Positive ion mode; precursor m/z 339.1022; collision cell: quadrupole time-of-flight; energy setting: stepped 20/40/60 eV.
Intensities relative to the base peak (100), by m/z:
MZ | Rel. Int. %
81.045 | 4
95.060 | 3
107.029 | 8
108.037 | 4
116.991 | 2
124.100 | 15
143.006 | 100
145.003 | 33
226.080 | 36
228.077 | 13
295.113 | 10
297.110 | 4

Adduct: [M+H]+
Precursor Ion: C15H17ClFN4O2+
Formula: C15H16ClFN4O2
Rdbe: 9
Groups: carboxylic acid; tertiary amine; benzene ring; piperidine; aryl fluoride; aryl chloride
Smiles: O=C(O)c1cn(C2CCCN(Cc3ccc(Cl)c(F)c3)C2)nn1
